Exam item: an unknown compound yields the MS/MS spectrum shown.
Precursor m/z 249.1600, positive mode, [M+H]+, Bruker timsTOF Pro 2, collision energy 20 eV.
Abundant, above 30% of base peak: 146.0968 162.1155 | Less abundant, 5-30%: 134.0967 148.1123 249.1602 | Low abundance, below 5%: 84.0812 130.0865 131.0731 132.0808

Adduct [M+H]+ -> M = 249.1600 - 1.0073 = 248.1527 Da
Within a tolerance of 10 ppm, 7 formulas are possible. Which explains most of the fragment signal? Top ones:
C14H20N2O2 +1.0 ppm, 100%
C7H20N8S -1.8 ppm, 1%
C11H21FN2O3 -3.6 ppm, 3%
C7H17FN8O +7.2 ppm, 98%
Candidate C14H20N2O2 preferred (+1.0 ppm, RDBE 6); candidates such as C7H17FN8O achieve the same coverage only with more heteroatom kinds.
Proposed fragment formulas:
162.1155 C10H14N2+, loss of C4H7O2
148.1123 C10H14N+, loss of C4H7NO2
146.0968 C10H12N+, loss of C4H9NO2
134.0967 C9H12N+, loss of C5H9NO2
131.0731 C9H9N+, loss of C5H12NO2
Confirmed: CCC(C(=O)O)N1CCN(C)c2ccccc2C1 (C14H20N2O2).
Any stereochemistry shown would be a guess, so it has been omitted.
